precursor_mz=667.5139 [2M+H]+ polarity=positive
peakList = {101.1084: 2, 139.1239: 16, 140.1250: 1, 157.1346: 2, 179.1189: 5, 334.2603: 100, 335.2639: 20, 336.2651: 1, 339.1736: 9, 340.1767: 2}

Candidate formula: C18H31N5O. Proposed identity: 1-methyl-4-{1-[5-methyl-1-(pentan-3-yl)-1H-pyrazole-4-carbonyl]azetidin-3-yl}piperazine. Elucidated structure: CCC(CC)n1ncc(C(=O)N2CC(N3CCN(C)CC3)C2)c1C. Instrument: Bruker timsTOF Pro 2. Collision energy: 40 eV. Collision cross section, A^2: 266.0.
